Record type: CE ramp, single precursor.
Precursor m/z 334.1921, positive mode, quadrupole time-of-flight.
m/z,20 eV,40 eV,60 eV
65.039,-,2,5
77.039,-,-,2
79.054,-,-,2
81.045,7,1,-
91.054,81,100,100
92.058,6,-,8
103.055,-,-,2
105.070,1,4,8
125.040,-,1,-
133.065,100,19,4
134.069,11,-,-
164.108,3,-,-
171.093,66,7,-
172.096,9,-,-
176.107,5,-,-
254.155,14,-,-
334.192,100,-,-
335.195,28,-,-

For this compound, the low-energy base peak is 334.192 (C21H24N3O+) and the high-energy base peak is 91.054 (C7H7+).
Ion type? [M+H]+
Annotate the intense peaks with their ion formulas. 171.093 C11H11N2+; 133.065 C9H9O+; 91.054 C7H7+
Formula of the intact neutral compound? C21H23N3O
Elucidated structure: O=C(c1ccc(C)c(C)c1)N(C)Cc1cnn(Cc2ccccc2)c1
